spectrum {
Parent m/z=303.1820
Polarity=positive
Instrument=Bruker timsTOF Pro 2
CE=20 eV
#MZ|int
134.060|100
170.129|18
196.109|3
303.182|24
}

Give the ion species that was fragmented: [M+H]+
Which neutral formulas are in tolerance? C16H22N4O2 (+1.5 ppm), C13H26ClF3N2 (+3.5 ppm), C10H24F2N4O4 (-6.1 ppm), C13H26N4O2S (-9.7 ppm); 16 CHNOPSFCl formulas within 10 ppm
Deduce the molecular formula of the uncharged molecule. C16H22N4O2
For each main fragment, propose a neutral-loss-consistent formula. 196.109 C9H14N3O2+; 170.129 C8H16N3O+; 134.060 C8H8NO+
Best-matching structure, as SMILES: CNc1ccccc1C(=O)N1CCC(N2CCNC2=O)CC1
Identify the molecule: 1-{1-[2-(methylamino)benzoyl]piperidin-4-yl}imidazolidin-2-one
